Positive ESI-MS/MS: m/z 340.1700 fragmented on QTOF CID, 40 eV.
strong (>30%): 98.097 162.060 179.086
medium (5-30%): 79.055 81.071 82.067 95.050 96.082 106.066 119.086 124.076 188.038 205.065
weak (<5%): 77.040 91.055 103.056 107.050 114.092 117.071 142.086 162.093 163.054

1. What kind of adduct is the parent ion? [M+H]+
2. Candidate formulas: C9H25N9OS2 (+1.1 ppm), C24H21NO (+1.2 ppm), C16H25N3O3S (+3.1 ppm), C14H22FN7S (-4.2 ppm), C17H26NO4P (+8.2 ppm); 40 CHNOPSFCl formulas within 10 ppm
3. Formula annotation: C16H25N3O3S
4. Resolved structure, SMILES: Cc1cccc(CCNC(=O)N2CCC(CS(N)(=O)=O)CC2)c1
